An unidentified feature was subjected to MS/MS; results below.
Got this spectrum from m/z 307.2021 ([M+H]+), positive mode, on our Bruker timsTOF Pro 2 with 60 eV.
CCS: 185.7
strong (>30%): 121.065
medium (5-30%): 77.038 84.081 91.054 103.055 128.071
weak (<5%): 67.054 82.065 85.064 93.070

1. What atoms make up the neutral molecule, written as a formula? C17H26N2O3
2. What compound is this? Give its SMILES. CCCOc1ccc(CNC(=O)N2CCCC2CO)c(C)c1
3. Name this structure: (2S)-2-(hydroxymethyl)-N-[(2-methyl-4-propoxyphenyl)methyl]pyrrolidine-1-carboxamide
